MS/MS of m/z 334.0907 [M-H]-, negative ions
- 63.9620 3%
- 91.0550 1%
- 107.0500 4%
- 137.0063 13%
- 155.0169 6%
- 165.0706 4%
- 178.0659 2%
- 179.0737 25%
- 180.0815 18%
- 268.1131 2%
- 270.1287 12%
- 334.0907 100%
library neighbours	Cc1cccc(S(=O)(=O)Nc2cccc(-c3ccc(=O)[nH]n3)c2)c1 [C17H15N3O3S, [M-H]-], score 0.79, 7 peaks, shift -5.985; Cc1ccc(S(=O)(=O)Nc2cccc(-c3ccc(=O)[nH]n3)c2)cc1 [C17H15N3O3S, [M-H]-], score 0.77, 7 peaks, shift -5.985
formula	C20H17NO2S
rdbe	13
smiles	Cc1ccccc1S(=O)(=O)Nc1ccc2c(c1)Cc1ccccc1-2
instrument	Orbitrap ID-X
collision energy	stepped or merged NCE 20/60
